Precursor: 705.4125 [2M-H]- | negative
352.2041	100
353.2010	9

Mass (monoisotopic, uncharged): 353.2103
Empirical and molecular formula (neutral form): C21H27N3O2
Annotate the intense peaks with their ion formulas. 352.2041 C21H26N3O2-
Instrument: Bruker timsTOF Pro 2
Which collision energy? 20 eV
CCS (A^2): 261.1
